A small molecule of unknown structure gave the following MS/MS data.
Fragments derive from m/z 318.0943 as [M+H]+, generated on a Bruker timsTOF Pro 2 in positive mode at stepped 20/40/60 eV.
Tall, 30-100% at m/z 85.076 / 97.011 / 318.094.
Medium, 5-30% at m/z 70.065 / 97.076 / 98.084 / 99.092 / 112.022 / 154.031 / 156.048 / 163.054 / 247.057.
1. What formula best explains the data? C12H19N3O3S2
2. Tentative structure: CC(=O)NCc1ccc(S(=O)(=O)N2CCNC(C)C2)s1
3. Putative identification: N-({5-[(3-methylpiperazin-1-yl)sulfonyl]thiophen-2-yl}methyl)acetamide
